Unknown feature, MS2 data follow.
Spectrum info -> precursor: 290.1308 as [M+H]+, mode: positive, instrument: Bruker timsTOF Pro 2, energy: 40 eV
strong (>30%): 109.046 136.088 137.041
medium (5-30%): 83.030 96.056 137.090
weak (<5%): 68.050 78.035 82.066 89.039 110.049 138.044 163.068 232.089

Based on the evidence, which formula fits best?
C15H16FN3O2
Propose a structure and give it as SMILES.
c1(C(=O)OCc2nnc(C)n2C2CC2)ccc(C)c(F)c1
